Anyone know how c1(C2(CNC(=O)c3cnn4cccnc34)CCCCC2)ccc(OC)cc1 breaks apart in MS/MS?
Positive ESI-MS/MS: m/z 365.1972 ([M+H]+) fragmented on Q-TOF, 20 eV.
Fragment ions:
121.065 45 [C8H9O+] | 146.035 100 [C7H4N3O+] | 163.062 72 [C7H7N4O+] | 203.143 10 [C14H19O+] | 257.140 12 [C14H17N4O+] | 365.198 86 [C21H25N4O2+]
CCS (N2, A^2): 188.8
